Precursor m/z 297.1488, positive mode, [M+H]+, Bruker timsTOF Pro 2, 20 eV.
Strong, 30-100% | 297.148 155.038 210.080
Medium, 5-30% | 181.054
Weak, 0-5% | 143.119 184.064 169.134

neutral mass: 296.1404
formula: C14H21ClN4O
fragments: 210.080 C10H13ClN3+, 181.054 C9H10ClN2+, 155.038 C7H8ClN2+
groups: amide, tertiary amine, pyridine, piperazine, aryl chloride
smiles: CCCNC(=O)CN1CCN(c2cc(Cl)ccn2)CC1
